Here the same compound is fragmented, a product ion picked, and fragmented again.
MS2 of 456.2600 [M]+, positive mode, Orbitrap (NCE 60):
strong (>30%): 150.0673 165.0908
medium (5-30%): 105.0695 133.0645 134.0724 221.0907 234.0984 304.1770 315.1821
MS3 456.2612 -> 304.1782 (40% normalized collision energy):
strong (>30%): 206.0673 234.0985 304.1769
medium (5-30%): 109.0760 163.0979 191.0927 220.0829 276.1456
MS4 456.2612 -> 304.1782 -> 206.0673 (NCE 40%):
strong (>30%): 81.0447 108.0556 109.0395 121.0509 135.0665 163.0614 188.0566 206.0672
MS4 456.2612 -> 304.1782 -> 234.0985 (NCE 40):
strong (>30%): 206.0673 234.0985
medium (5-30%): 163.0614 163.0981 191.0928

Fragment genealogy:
C24H34N5O4+ -(C9H12O2)-> C15H22N5O2+ -(C5H10)-> C10H12N5O2+
Which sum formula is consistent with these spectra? C24H34N5O4+
Putative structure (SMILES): COc1ccc(CC[N+]2=C3N=C4C(C(=O)N(CCC(C)C)C(=O)N4C)N3CCC2)cc1OC
